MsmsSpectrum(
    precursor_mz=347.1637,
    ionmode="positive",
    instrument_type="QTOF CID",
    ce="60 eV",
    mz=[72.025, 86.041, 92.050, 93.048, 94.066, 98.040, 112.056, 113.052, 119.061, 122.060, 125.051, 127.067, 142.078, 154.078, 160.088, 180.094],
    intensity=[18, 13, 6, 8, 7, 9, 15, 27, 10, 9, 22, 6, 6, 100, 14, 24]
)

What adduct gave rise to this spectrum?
[M+H]+
Monoisotopic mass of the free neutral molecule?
346.1554
PRECURSOR_FORMULA:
C16H20FN6O2+
Base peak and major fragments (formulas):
180.094 C9H11FN3+; 154.078 C7H9FN3+; 113.052 C5H6FN2+
The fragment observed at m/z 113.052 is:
C5H6FN2+
Assign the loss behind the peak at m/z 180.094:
C7H9N3O2
Identify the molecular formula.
C16H19FN6O2
Sum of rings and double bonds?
10
Which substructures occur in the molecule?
lactam, aniline nitrogen, pyrimidine, aryl fluoride
Structure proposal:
Cc1noc(C2CC(=O)N(C3CN(c4nc(C)nc(C)c4F)C3)C2)n1
